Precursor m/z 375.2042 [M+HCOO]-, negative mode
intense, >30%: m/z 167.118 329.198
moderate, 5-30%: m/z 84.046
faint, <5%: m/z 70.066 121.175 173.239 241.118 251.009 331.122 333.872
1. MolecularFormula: C18H26N4O2
2. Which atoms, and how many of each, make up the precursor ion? C19H27N4O4-
3. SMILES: Cc1ccc(CCNC(=O)N2CCCN(C(=O)C3CC3)CC2)cn1
4. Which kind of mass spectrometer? Bruker timsTOF Pro 2
5. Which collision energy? 20/40/60 eV combined
6. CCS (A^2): 192.1
